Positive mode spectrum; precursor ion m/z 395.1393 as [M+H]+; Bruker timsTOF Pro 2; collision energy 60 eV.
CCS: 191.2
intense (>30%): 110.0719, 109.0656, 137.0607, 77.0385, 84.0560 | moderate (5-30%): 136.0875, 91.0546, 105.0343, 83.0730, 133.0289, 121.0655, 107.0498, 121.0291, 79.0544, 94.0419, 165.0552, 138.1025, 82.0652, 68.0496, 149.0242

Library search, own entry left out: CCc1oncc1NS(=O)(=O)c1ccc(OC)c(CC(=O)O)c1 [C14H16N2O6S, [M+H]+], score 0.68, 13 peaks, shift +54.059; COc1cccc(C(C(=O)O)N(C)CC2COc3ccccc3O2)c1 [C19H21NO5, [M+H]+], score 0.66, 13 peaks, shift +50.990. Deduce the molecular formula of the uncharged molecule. C17H22N4O5S. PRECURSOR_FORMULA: C17H23N4O5S+. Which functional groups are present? carboxylic acid; methoxy; sulfonamide; benzene ring; piperidine. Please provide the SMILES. COc1ccc(S(=O)(=O)N2CCCC(c3nncn3C)C2)cc1CC(=O)O. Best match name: 2-(2-methoxy-5-{[3-(4-methyl-4H-1,2,4-triazol-3-yl)piperidin-1-yl]sulfonyl}phenyl)acetic acid.
